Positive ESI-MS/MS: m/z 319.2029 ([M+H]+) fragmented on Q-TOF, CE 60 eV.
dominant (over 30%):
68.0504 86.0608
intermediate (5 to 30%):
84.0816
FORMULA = C18H26N2O3
SMILES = c1ccc(C)c(OC2CCN(C(=O)C3CC(O)CN3)CC2)c1C
